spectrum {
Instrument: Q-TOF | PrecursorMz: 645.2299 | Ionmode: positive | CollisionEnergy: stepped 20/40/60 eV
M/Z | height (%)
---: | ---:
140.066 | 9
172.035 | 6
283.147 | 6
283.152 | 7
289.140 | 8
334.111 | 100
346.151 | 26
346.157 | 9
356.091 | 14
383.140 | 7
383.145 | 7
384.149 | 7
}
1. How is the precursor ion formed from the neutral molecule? [2M+Na]+
2. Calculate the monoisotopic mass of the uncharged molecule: 311.1191
3. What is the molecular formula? C15H21NO4S
4. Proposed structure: CCc1ccc(CS(=O)(=O)N2CC(C)(C)C2C(=O)O)cc1
